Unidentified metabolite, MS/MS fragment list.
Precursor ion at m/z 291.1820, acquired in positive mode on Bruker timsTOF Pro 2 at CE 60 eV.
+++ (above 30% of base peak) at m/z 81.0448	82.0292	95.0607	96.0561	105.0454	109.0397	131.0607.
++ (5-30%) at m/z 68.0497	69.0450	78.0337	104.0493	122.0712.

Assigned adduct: [M+H]+. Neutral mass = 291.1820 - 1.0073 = 290.1747 Da.
Candidates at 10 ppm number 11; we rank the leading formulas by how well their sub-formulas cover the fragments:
C15H22N4O2 +1.5 ppm, 100%
C8H22N10S -0.8 ppm, 78%
C8H19FN10O +6.9 ppm, 78%
C13H21F3N4 +10.0 ppm, 62%
Fragment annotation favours C15H22N4O2, with a +1.5 ppm error and RDBE of 7.
Diagnostic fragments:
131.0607 C8H7N2+, loss of C7H16N2O2
109.0397 C5H5N2O+, loss of C10H18N2O
105.0454 C6H5N2+, loss of C9H18N2O2
104.0493 C7H6N+, loss of C8H17N3O2
95.0607 C5H7N2+, loss of C10H16N2O2
82.0292 C4H4NO+, loss of C11H19N3O
81.0448 C4H5N2+, loss of C11H18N2O2
The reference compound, COCCn1cc(C2C(C#N)CC(=O)N2C(C)(C)C)cn1, has the formula C15H22N4O2.
